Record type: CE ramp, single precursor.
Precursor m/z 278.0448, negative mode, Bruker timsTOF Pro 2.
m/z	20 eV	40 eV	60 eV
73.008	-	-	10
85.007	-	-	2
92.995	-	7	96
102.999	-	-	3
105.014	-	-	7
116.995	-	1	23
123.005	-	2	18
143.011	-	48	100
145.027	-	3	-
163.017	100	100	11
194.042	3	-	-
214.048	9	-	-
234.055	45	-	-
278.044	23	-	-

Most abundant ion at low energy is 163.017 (C7H3F4-); at high energy it is 143.011 (C7H2F3-).
{"adduct": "[M-H]-", "fragments": "234.055 C10H8F4NO-, 163.017 C7H3F4-, 143.011 C7H2F3-, 123.005 C7HF2-, 73.008 C6H-", "formula": "C11H9F4NO3", "smiles": "CC(NC(=O)c1cc(F)cc(C(F)(F)F)c1)C(=O)O"}
